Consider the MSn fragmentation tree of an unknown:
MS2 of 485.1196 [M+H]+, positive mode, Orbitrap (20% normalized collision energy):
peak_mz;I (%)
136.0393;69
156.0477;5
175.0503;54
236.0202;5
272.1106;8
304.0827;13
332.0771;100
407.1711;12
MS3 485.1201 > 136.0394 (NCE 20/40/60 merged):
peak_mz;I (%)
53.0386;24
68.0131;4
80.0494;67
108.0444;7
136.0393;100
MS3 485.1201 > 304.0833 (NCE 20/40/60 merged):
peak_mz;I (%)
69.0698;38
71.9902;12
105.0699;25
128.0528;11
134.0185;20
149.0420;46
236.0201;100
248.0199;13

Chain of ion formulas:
C24H25N2O5S2+ -(C17H19NO3S2)-> C7H6NO2+
C24H25N2O5S2+ -(C8H7NO4)-> C16H18NOS2+
Question: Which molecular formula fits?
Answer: C24H24N2O5S2
Question: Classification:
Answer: Benzoic acids and derivatives
Question: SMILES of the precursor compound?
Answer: Cc1ccc(C=C2SC(=S)N(CCCCCC(=O)Nc3ccc(C(=O)O)c(O)c3)C2=O)cc1
